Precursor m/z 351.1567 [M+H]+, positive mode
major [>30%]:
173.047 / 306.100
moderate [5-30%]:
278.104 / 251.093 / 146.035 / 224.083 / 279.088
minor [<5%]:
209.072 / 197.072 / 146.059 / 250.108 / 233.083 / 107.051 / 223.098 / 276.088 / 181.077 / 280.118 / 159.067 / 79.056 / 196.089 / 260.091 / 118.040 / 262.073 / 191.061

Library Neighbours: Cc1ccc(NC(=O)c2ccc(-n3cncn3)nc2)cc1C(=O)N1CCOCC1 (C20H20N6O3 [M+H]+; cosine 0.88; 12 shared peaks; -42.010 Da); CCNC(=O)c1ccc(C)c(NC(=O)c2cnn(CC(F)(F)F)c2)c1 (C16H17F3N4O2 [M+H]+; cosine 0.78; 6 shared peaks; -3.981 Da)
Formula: C18H18N6O2
Neutral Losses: C2H7N (dimethylamine or ethylamine) to 306.100
Groups: amide; benzene ring; pyridine
Name: N-[5-(ethylcarbamoyl)-2-methylphenyl]-6-(1H-1,2,4-triazol-1-yl)pyridine-3-carboxamide
Smiles: CCNC(=O)c1ccc(C)c(NC(=O)c2ccc(-n3cncn3)nc2)c1
Instrument: Bruker timsTOF Pro 2
Collision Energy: 40 eV
Ccs: 193.2
